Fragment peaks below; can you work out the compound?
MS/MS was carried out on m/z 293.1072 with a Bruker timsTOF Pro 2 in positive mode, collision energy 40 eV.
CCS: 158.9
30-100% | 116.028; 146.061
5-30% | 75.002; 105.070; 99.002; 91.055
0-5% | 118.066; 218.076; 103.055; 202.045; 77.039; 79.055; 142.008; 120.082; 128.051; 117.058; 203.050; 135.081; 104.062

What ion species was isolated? [M+H]+. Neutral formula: C13H16N4O2S. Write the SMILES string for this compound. COCc1cccc(CNC(=O)Nc2nnc(C)s2)c1. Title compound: 1-{[3-(methoxymethyl)phenyl]methyl}-3-(5-methyl-1,3,4-thiadiazol-2-yl)urea.
